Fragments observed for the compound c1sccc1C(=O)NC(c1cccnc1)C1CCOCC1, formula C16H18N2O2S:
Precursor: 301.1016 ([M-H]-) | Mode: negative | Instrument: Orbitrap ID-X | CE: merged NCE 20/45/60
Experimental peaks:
       m/z       Int.        ion
================================
   41.9980       0.03       CNO-
   56.9799       0.02
   82.9954       0.36     C4H3S-
  110.0605       0.16    C6H8NO-
  132.0322       0.02   C7H4N2O-
  216.0354       0.19 C11H8N2OS-
  217.0978       0.04 C12H13N2O2-
  301.1014       1.00 C16H17N2O2S-
